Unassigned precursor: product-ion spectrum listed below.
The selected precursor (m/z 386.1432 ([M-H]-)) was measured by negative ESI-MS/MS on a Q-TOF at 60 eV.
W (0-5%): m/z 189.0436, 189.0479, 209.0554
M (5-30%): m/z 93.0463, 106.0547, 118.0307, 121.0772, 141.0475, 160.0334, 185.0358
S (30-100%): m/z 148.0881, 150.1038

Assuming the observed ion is [M-H]-, M is 386.1432 + 1.0073 = 387.1505 Da.
Of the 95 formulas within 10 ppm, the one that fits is C19H19F2N5O2 (-0.5 ppm, RDBE 12).
Annotated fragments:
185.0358 C10H5N2O2-, loss of C9H13F2N3
150.1038 C8H12N3-, loss of C11H6F2N2O2
148.0881 C8H10N3-, loss of C11H8F2N2O2
121.0772 C7H9N2-, loss of C12H9F2N3O2
93.0463 C5H5N2-, loss of C14H13F2N3O2
Parts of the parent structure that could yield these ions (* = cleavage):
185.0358 *Oc1cccc(-c2n[nH]cc2C(*)=O)c1
150.1038 *N1CCC(c2ccn[nH]2)CC1
148.0881 *N1CCC(c2ccn[nH]2)CC1
Thus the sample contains 1-{3-[3-(difluoromethoxy)phenyl]-1H-pyrazole-4-carbonyl}-4-(1H-pyrazol-5-yl)piperidine (C19H19F2N5O2), drawn as [nH]1cc(C(=O)N2CCC(c3ccn[nH]3)CC2)c(-c2cccc(OC(F)F)c2)n1.
